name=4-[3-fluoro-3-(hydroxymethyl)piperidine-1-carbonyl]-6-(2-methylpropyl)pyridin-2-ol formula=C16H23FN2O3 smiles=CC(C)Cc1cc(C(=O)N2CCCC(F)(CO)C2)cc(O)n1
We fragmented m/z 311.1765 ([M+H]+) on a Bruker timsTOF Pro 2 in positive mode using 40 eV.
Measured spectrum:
LARGE, 30-100%: m/z 94.0289 [C5H4NO+], 178.0868 [C10H12NO2+]
MEDIUM, 5-30%: m/z 107.0857, 150.0919 [C9H12NO+], 152.1074 [C9H14NO+], 273.1600 [C16H21N2O2+], 291.1705 [C16H23N2O3+], 311.1766 [C16H24FN2O3+]
Collision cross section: 176.1
